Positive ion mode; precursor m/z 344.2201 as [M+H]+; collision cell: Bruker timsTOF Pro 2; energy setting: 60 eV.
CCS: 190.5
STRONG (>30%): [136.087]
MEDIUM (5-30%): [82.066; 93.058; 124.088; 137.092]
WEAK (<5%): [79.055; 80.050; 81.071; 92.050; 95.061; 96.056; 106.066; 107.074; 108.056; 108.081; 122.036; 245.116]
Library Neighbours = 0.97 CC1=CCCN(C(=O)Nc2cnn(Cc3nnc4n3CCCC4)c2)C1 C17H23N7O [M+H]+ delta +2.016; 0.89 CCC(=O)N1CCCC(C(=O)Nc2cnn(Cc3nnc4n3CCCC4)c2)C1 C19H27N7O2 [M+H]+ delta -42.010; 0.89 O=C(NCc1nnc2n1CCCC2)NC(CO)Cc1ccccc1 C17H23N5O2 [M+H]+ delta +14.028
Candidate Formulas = C14H26FN7O2 (-1.1 ppm), C17H25N7O (+2.2 ppm), C17H33N3S2 (+3.6 ppm), C19H31F2NS (-5.0 ppm), C14H31F2N3O2S (+6.8 ppm); 23 CHNOPSFCl formulas within 10 ppm
Formula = C17H25N7O
Fragments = 136.087 C7H10N3+, 93.058 C6H7N+, 82.066 C5H8N+
Rdbe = 9
Smiles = CCCC1CC1NC(=O)Nc1cnn(Cc2nnc3n2CCCC3)c1
